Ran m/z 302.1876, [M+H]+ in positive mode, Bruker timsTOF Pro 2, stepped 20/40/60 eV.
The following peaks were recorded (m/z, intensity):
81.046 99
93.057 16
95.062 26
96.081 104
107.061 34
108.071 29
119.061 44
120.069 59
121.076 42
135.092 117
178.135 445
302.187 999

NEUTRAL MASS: 301.1790
PRECURSOR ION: C17H24N3O2+
FRAGMENTS: 178.135 C10H16N3+, 135.092 C8H11N2+, 96.081 C6H10N+
FORMULA: C17H23N3O2
RDBE: 8
GROUPS: methoxy, tertiary amine, benzene ring, piperidine, pyrazole
SMILES: c1ccc(OCCN2CCCC(c3ccn[nH]3)C2)cc1OC
NAME: 1-[2-(3-methoxyphenoxy)ethyl]-3-(1H-pyrazol-5-yl)piperidine
